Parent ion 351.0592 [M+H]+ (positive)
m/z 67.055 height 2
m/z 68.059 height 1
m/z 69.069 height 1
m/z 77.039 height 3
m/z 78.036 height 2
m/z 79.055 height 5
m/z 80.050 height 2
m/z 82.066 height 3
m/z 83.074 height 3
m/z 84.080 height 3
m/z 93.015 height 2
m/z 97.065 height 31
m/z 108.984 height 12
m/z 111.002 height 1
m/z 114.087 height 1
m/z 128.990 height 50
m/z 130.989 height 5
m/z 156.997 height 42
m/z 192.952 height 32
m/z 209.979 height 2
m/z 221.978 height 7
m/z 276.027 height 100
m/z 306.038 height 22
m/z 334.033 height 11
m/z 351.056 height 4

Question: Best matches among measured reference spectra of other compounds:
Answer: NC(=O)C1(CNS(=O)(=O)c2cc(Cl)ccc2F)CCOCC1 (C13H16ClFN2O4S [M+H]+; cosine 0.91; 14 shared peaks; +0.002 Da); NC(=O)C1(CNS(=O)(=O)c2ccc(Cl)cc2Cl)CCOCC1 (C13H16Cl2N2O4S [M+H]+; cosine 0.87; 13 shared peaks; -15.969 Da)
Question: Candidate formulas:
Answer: C13H16ClFN2O4S (+4.5 ppm), C15H15N2O4PS (+8.3 ppm), C13H19Cl2F3OS (+9.6 ppm); 137 CHNOPSFCl formulas within 10 ppm
Question: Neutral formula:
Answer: C13H16ClFN2O4S
Question: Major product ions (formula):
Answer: 276.027 C11H12ClFNO2S+, 192.952 C6H3ClFO2S+, 128.990 C6H3ClF+
Question: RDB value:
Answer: 6
Question: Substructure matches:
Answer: amide, sulfonamide, benzene ring, aryl fluoride, aryl chloride
Question: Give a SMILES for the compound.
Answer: NC(=O)C1(CNS(=O)(=O)c2ccc(F)c(Cl)c2)CCOCC1
Question: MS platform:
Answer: Bruker timsTOF Pro 2
Question: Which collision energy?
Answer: stepped 20/40/60 eV
Question: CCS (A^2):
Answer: 177.6
